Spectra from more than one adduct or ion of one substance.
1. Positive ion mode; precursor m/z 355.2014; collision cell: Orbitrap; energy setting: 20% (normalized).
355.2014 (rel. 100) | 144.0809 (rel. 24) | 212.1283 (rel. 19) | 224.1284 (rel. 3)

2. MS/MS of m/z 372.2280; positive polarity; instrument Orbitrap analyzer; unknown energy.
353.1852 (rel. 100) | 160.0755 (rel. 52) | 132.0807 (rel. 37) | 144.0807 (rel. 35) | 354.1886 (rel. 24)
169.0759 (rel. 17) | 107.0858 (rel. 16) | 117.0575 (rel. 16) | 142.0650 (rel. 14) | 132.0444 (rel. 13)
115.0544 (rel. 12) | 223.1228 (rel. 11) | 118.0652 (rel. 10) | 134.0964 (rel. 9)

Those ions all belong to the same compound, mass 354.1941 from 355.2014 as [M+H]+; 354.1942 from 372.2280 as [M+NH4]+.
Q: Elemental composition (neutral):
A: C21H26N2O3
Q: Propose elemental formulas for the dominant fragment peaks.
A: from the [M+NH4]+ precursor, 169.0759 C11H9N2+, 160.0755 C10H10NO+, 144.0807 C10H10N+, 132.0807 C9H10N+, 107.0858 C8H11+
Q: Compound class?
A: Alkaloids and derivatives / Yohimbine alkaloids
Q: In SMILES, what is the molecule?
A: COC(=O)C1C(O)CCC2CN3CCc4c([nH]c5ccccc45)C3CC21
Q: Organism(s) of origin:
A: Catharanthus roseus, Rauvolfia serpentina, Uncaria callophylla and 35 more
